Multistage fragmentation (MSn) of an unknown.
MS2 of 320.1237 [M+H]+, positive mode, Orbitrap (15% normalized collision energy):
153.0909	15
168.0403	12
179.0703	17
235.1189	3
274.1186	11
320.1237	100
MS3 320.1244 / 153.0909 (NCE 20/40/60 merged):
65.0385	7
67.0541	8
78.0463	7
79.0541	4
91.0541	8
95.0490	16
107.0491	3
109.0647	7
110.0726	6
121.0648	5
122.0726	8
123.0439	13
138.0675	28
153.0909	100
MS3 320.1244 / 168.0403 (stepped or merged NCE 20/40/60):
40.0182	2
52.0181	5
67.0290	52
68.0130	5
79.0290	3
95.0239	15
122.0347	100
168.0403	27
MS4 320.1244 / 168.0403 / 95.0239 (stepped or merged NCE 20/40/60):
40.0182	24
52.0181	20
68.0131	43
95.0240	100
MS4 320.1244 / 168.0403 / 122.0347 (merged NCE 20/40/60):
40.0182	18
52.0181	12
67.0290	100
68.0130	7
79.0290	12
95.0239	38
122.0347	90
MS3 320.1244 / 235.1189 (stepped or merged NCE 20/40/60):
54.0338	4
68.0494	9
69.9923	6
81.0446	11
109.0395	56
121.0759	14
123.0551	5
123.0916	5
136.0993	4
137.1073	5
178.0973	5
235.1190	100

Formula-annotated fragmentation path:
C15H18N3O5+, minus C6H5N3O3 gives C9H13O2+
C15H18N3O5+, minus C9H12O2 gives C6H6N3O3+, minus C2H3NO2 gives C4H3N2O+
C15H18N3O5+, minus C9H12O2 gives C6H6N3O3+, minus CH2O2 gives C5H4N3O+
formula: C15H17N3O5
name: 2-[4-(3,5-dimethoxy-4-methylbenzamido)-1H-pyrazol-1-yl]acetic acid
smiles: COc1cc(C(=O)Nc2cnn(CC(=O)O)c2)cc(OC)c1C
